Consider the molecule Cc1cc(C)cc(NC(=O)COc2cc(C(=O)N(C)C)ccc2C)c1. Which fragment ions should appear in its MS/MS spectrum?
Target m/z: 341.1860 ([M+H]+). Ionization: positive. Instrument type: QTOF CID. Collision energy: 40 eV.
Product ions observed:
m/e|RA|ion
119.050|19|C8H7O+
134.097|25|C9H12N+
135.045|100|C8H7O2+
162.092|18|C10H12NO+
175.040|30|C10H7O3+
180.103|19|C10H14NO2+
238.124|20|C16H16NO+
296.129|46|C18H18NO3+
Collision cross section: 184.2
